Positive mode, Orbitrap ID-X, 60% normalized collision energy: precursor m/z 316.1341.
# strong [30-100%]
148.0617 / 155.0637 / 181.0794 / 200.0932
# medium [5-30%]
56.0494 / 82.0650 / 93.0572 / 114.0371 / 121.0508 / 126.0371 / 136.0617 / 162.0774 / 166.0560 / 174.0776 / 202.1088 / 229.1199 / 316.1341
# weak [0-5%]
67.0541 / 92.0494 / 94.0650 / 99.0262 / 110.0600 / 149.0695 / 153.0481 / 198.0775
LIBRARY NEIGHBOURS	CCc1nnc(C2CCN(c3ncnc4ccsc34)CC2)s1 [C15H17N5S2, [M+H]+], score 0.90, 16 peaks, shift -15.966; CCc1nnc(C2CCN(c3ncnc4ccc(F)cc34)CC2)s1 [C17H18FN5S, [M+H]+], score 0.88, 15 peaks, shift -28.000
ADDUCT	[M+H]+
NEUTRAL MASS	315.1266
CANDIDATE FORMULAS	C16H20F3NS (-0.1 ppm), C14H17N7S (+0.7 ppm), C9H20F2N5O3P (-1.1 ppm), C12H19FN5O2P (+2.5 ppm), C13H18F5NO2 (+3.3 ppm); 23 CHNOPSFCl formulas within 5 ppm
FORMULA	C14H17N7S
NAME	6-[4-(5-ethyl-1,3,4-thiadiazol-2-yl)piperidin-1-yl]-9H-purine
SMILES	CCc1nnc(C2CCN(c3ncnc4nc[nH]c34)CC2)s1
